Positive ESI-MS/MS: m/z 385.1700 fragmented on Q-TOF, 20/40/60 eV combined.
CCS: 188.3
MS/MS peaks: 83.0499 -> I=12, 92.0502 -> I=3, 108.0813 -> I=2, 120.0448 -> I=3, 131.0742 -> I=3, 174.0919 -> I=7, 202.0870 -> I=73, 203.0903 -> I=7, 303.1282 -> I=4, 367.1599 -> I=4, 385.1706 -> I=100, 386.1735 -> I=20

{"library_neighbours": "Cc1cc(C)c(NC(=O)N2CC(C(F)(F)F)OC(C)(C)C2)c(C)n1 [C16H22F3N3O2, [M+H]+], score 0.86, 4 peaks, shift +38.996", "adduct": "[M+H]+", "formula": "C20H24N4O2S", "precursor_ion": "C20H25N4O2S+", "fragments": "367.1599 C20H23N4OS+; 303.1282 C15H19N4OS+; 202.0870 C12H12NO2+; 174.0919 C11H12NO+; 83.0499 C5H7O+", "groups": "amide, secondary amine, benzene ring, piperidine, thiazole", "smiles": "C1CC(c2cnc(NC(=O)c3cccc(NC(=O)C4CC4C)c3)s2)CCN1"}
